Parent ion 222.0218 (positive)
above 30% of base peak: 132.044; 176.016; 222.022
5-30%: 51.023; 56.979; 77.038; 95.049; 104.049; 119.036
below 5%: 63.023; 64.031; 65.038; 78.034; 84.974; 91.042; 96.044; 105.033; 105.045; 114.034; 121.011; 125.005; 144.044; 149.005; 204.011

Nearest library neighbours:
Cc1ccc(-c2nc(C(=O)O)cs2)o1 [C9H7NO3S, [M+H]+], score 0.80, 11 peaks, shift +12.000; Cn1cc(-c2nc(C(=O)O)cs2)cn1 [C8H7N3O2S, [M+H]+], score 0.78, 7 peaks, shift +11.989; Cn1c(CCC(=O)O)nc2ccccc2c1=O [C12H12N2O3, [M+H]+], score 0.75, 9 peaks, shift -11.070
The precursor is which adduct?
[M+H]+
Molecular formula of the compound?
C10H7NO3S
Any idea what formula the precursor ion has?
C10H8NO3S+
Characteristic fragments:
77.038 = phenyl
Rings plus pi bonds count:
8
Connectivity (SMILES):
O=C(O)c1csc(-c2ccc(O)cc2)n1
MS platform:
Orbitrap ID-X, MSn scans merged into one pseudo-MS2
Energy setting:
NCE 15/20/40/45/60 merged
